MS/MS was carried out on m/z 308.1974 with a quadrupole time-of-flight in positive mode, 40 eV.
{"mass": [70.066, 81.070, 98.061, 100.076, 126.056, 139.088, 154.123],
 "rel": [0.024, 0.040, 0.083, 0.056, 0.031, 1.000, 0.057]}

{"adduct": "[M+H]+", "neutral_mass": "307.1896", "fragments": "154.123 C9H16NO+, 139.088 C7H11N2O+, 100.076 C5H10NO+, 98.061 C5H8NO+, 81.070 C6H9+", "formula": "C16H25N3O3", "rdbe": "6", "groups": "amide; morpholine", "smiles": "Cc1noc(C)c1N(C)CC(=O)N1CCOC2CCCCC21"}
